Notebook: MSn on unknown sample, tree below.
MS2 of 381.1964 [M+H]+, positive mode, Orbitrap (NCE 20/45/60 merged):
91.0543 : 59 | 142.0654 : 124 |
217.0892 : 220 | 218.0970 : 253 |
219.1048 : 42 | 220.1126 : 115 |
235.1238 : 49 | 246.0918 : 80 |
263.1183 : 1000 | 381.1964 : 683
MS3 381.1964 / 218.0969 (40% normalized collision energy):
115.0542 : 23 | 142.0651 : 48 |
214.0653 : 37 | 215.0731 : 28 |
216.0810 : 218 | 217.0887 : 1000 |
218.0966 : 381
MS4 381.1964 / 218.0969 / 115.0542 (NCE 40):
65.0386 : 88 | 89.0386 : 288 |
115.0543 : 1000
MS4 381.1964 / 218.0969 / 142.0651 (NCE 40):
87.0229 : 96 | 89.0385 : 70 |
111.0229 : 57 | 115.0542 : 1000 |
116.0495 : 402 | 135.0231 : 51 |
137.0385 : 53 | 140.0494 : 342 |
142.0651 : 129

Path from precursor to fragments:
C26H25N2O+, minus C10H13NO gives C16H12N+, minus C7H5N gives C9H7+
C26H25N2O+, minus C10H13NO gives C16H12N+, minus C6H4 gives C10H8N+
Anyone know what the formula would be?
C26H24N2O
Deduced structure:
CCC(NC(=O)c1c(C)c(-c2ccccc2)nc2ccccc12)c1ccccc1
